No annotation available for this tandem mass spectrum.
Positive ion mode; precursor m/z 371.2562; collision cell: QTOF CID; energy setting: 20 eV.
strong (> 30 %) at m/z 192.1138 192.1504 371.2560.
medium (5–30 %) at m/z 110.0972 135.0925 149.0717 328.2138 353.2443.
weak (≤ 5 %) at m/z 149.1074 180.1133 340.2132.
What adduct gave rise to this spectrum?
[M+H]+
So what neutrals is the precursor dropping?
H2O (water) to 353.2443; CH5N (methylamine) to 340.2132
Proposed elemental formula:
C20H30N6O
Resolved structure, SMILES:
CN(CC1CCCN(C)C1c1cnn(C)c1)C(=O)c1ccc(N(C)C)cn1
